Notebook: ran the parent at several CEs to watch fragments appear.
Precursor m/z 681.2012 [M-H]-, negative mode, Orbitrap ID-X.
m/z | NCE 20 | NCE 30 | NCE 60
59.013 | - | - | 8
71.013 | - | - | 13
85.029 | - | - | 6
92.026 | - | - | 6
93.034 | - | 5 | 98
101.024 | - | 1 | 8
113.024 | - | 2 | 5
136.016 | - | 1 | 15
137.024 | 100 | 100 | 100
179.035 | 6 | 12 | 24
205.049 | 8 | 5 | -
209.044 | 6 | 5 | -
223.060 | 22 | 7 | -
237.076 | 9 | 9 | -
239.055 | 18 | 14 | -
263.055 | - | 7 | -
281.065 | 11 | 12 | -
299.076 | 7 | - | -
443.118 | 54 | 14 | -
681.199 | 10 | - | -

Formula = C31H38O17
Class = Cinnamic acids and derivatives / Hydroxycinnamic acids and derivatives
Smiles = OC1C(CO)OC(CO)(OC2OC(COC(=O)c3ccc(O)cc3)C(O)C(O)C2O)C1OC(=O)C=Cc1cc(OC)c(OC)c(OC)c1
Name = Tenuifoliside A
Main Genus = Polygala
